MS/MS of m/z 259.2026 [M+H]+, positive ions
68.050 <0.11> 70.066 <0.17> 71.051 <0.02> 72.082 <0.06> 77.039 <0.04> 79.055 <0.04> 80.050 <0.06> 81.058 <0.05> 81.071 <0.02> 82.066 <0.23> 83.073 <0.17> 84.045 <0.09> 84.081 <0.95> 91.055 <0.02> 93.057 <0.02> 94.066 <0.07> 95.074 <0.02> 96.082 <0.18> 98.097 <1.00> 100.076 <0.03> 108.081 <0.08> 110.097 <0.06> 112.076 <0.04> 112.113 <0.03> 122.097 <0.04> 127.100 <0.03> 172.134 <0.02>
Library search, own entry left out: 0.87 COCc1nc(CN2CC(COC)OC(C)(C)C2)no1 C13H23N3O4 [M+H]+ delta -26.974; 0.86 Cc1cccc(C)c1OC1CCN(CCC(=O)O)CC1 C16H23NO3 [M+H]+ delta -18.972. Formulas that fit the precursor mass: C13H26N2O3 (+3.8 ppm), C11H23FN6 (-5.8 ppm). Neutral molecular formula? C13H26N2O3. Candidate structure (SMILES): COCC1CN(CC(=O)NC(C)C)CC(C)(C)O1. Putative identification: 2-[6-(methoxymethyl)-2,2-dimethylmorpholin-4-yl]-N-(propan-2-yl)acetamide. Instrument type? Bruker timsTOF Pro 2. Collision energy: 60 eV. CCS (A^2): 167.2.
